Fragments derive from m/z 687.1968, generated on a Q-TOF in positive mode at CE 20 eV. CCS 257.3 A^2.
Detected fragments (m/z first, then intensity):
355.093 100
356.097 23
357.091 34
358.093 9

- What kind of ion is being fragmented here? [2M+Na]+
- Based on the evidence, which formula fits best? C16H17ClN4O2
